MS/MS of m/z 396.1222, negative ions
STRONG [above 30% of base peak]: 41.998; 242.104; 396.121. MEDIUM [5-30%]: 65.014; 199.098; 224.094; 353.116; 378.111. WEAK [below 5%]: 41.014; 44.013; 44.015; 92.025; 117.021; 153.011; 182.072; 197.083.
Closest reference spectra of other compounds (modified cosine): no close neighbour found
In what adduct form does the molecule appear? [M-H]-
Formula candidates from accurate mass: C15H25FNO8P (-1.8 ppm), C11H21F5N5O3P (-1.9 ppm), C12H21ClF5N5O2 (-2.3 ppm), C20H20ClN5O2 (-2.7 ppm), C17H23N3O6S (-3.2 ppm); 71 CHNOPSFCl formulas within 5 ppm
Which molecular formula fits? C20H20ClN5O2
Assign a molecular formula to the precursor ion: C20H19ClN5O2-
NEUTRAL_LOSSES: CHNO (isocyanic acid) to 353.116
Which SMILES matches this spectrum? NC(=O)c1cnc(NCCc2ccc(O)c(Cl)c2)nc1NCc1ccccc1
Which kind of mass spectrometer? Orbitrap ID-X, MSn scans merged into one pseudo-MS2
Collision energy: NCE 20/30/40/60 merged
